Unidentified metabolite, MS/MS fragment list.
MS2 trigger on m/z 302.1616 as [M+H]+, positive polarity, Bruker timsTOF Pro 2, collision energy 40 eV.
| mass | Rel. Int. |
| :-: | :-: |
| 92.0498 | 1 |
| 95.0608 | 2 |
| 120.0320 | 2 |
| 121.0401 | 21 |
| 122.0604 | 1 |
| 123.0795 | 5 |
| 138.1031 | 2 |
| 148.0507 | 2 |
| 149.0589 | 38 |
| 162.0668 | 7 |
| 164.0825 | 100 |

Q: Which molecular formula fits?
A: C15H19N5O2
Q: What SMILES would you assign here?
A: COc1ncccc1CNC(=O)Nc1ccc(N(C)C)nc1
